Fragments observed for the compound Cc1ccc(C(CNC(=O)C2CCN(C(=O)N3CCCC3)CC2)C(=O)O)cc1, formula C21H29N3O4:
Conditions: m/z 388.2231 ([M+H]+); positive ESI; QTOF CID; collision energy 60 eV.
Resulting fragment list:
77.039 ... 11, 84.081 ... 56, 91.055 ... 24, 93.071 ... 35, 94.067 ... 13, 98.061 ... 26, 112.076 ... 38, 115.055 ... 28, 117.070 ... 100, 121.065 ... 24, 128.071 ... 9, 134.097 ... 36
